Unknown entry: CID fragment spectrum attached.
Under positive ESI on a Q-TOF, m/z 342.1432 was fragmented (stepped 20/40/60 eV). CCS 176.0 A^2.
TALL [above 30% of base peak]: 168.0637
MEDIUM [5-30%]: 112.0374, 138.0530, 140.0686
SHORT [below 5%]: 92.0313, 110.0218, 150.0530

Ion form [M+H]+; neutral M computed as 342.1432 - 1.0073 = 341.1359.
Accurate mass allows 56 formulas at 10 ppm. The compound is C16H18F3N3O2 (+2.4 ppm, 8 rings plus double bonds).
Observed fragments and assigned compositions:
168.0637 C6H9F3NO+, loss of C10H10N2O
140.0686 C5H9F3N+, loss of C11H10N2O2
138.0530 C5H7F3N+, loss of C11H12N2O2
112.0374 C3H5F3N+, loss of C13H14N2O2
92.0313 C3H4F2N+, loss of C13H15FN2O2
These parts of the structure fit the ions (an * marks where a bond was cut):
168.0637 *C1COCCN1CC(F)(F)F
112.0374 *CN(*)CC(F)(F)F
Taken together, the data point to N-[(3-cyanophenyl)methyl]-N-methyl-4-(2,2,2-trifluoroethyl)morpholine-3-carboxamide (C16H18F3N3O2; CN(Cc1cccc(C#N)c1)C(=O)C1COCCN1CC(F)(F)F).
